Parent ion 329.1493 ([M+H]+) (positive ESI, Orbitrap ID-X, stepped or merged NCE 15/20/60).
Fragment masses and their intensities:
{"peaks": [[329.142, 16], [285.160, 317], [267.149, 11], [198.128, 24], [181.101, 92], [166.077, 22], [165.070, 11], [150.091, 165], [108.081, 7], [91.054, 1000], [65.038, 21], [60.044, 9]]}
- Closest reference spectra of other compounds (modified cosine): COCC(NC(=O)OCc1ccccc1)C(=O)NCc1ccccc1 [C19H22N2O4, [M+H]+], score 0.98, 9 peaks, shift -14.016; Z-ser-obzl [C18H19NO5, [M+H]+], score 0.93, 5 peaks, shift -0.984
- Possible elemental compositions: C16H22F2N2OS (-0.2 ppm), C18H20N2O4 (-0.9 ppm), C15H24ClF3O2 (+1.0 ppm), C10H22ClFN6O3 (-1.7 ppm), C18H26ClFS (-2.3 ppm); 25 CHNOPSFCl formulas within 5 ppm
- Top-ranked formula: C18H20N2O4
- Annotate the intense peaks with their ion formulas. 285.160 C17H21N2O2+, 150.091 C9H12NO+, 91.054 C7H7+
- Compound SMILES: O=C(NC(CO)C(=O)NCc1ccccc1)OCc1ccccc1
